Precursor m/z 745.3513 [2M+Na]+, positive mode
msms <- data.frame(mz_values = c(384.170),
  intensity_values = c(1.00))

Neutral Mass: 361.1802
Formula: C19H24FN3O3
Fragments: 384.170 C19H24FN3NaO3+
Instrument: Bruker timsTOF Pro 2
Collision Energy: 20 eV
Ccs: 265.8
